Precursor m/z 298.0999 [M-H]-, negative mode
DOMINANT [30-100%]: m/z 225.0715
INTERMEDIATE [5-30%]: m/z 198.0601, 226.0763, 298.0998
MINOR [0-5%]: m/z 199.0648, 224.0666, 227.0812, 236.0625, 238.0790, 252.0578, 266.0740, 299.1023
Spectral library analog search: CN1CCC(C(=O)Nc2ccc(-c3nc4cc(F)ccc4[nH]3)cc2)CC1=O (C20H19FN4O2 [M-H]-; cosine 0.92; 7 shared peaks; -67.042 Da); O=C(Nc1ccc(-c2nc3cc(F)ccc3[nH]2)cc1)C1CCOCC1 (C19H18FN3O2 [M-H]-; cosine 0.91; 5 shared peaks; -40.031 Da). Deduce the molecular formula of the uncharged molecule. C16H14FN3O2. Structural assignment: COCC(=O)Nc1ccc(-c2nc3cc(F)ccc3[nH]2)cc1. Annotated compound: N-[4-(5-fluoro-1H-1,3-benzodiazol-2-yl)phenyl]-2-methoxyacetamide. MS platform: Bruker timsTOF Pro 2. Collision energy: 40 eV. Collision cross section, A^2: 174.4.
